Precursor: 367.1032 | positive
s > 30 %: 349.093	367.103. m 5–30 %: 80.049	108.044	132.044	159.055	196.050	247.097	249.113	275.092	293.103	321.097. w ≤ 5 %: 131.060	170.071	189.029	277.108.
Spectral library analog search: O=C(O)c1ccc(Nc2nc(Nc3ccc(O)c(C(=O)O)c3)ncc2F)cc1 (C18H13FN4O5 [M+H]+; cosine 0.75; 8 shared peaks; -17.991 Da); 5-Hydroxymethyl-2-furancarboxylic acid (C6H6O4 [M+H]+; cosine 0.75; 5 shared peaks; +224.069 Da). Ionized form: [M+H]+. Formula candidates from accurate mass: C18H14N4O5 (-1.4 ppm), C19H21ClFO2P (+2.1 ppm), C12H25Cl2FN2O3S (+3.3 ppm), C18H17ClF2N2O2 (+3.4 ppm), C23H20Cl2 (+4.7 ppm); 68 CHNOPSFCl formulas within 5 ppm. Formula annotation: C18H14N4O5. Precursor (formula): C18H15N4O5+. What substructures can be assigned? carboxylic acid, phenol, aniline nitrogen, benzene ring, pyrimidine. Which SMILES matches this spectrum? O=C(O)c1ccc(Nc2nccc(Nc3ccc(O)c(C(=O)O)c3)n2)cc1. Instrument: Orbitrap ID-X, MSn scans merged into one pseudo-MS2. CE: merged NCE 20/30/40/60.
